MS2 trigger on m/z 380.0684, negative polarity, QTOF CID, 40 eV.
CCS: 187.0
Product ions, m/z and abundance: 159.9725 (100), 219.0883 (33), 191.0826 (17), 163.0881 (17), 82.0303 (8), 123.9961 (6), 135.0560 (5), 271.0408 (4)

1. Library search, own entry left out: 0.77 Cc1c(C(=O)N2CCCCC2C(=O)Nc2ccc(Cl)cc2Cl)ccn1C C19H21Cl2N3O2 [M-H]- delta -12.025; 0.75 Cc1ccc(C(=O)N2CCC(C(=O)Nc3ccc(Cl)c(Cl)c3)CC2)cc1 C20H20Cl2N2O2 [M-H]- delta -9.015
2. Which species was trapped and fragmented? [M-H]-
3. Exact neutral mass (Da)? 381.0759
4. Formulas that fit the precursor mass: C16H17Cl2N5O2 (-0.7 ppm), C17H20ClN3OS2 (+5.4 ppm), C19H13ClFN5O (-9.4 ppm); 157 CHNOPSFCl formulas within 10 ppm
5. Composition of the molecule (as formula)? C16H17Cl2N5O2
6. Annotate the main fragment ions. 219.0883 C10H11N4O2-; 159.9725 C6H4Cl2N-; 135.0560 C7H7N2O-; 123.9961 C6H3ClN-; 82.0303 C4H4NO-
7. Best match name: N-(2,4-dichlorophenyl)-1-(5-methyl-2H-1,2,3-triazole-4-carbonyl)piperidine-2-carboxamide
8. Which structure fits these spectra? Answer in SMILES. Cc1n[nH]nc1C(=O)N1CCCCC1C(=O)Nc1ccc(Cl)cc1Cl
